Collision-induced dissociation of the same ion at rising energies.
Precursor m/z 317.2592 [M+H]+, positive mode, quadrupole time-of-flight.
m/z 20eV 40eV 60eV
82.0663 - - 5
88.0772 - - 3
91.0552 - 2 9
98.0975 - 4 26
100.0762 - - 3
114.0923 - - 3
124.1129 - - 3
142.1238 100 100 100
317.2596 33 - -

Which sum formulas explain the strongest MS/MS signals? 142.1238 C8H16NO+, 98.0975 C6H12N+
Which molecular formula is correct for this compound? C20H32N2O
Translate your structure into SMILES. CC1(c2ccccc2)CCC(NCC2CCN(CCO)CC2)C1
